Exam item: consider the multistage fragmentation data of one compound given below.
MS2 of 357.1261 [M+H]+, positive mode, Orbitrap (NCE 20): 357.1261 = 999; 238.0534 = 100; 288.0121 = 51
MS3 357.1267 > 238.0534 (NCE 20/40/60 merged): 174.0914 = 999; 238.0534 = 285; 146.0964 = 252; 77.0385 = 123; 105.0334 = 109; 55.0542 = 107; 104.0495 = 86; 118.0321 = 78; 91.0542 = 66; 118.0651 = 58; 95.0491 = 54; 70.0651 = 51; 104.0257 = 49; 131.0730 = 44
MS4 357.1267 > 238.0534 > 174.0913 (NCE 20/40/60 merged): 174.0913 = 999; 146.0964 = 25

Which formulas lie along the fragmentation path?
C19H21N2O3S+ -(C8H9N)-> C11H12NO3S+
Question: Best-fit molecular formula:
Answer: C19H20N2O3S
Question: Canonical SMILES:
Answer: O=C(c1ccc(S(=O)(=O)N2CCCC2)cc1)N1CCc2ccccc21
